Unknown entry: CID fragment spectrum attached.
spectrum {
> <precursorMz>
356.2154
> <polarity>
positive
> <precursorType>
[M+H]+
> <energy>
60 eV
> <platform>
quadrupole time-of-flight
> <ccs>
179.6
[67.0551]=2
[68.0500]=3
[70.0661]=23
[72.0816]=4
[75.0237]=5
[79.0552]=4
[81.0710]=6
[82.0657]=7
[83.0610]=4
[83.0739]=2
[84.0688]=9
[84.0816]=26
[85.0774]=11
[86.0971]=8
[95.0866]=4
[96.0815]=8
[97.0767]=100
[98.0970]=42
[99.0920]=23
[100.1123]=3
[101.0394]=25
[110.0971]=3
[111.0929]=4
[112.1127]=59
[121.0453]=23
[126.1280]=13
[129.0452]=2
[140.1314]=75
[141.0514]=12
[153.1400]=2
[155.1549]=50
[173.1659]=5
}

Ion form [M+H]+; neutral M computed as 356.2154 - 1.0073 = 355.2081.
Elemental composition C18H27F2N3O2 (+2.8 ppm, RDBE 6), picked from 33 formulas within 10 ppm.
Diagnostic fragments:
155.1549 C9H19N2+, loss of C9H9F2NO2
140.1314 C8H16N2+, loss of C10H12F2NO2
112.1127 C7H14N+, loss of C11H14F2N2O2
98.0970 C6H12N+, loss of C12H16F2N2O2
97.0767 C5H9N2+, loss of C13H19F2NO2
For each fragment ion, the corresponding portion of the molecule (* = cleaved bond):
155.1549 *N1CCN(CC(*)(C)C)CC1C
97.0767 *N1CCN(*)C(C)C1
Solution: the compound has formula C18H27F2N3O2 and SMILES CC1CN(CC(C)(C)O)CCN1C(=O)NCCc1cc(F)ccc1F.
